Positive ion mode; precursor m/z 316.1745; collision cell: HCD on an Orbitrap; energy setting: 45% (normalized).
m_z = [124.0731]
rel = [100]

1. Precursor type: [M+Na]+
2. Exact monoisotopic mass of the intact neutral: 293.1852
3. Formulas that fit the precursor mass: C14H23N5O2 (+0.4 ppm), C14H31NOS2 (+2.0 ppm), C9H24ClN9 (+3.3 ppm), C11H24FN5O3 (-3.5 ppm); 5 CHNOPSFCl formulas within 5 ppm
4. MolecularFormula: C14H23N5O2
5. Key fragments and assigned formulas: 124.0731 C5H11NNaO+
6. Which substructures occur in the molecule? methoxy; urea; pyrrolidine
7. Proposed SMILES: COC1CCN(C(=O)Nc2ncn(C3CCCCC3)n2)C1
